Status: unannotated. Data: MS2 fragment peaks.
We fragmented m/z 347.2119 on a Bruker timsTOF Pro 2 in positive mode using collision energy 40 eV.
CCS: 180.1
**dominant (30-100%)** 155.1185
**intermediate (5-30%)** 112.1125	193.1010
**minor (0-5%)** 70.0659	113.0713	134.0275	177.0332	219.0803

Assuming [M+H]+, what neutral mass results? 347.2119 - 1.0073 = 346.2046 Da.
Taking C15H30N4O3S from the 29 candidates at 10 ppm (+2.2 ppm error, RDBE 3).
Identify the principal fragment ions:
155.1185 C8H15N2O+, loss of C7H16N2O2S
112.1125 C7H14N+, loss of C8H17N3O3S
Fragment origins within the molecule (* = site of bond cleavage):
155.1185 *C(=O)NC1CCC(N(C)C)C1
112.1125 *C1CCC(N(C)C)C1
We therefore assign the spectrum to CC(C)NS(=O)(=O)C1CCN(C(=O)NC2CCC(N(C)C)C2)C1, a compound of formula C15H30N4O3S.
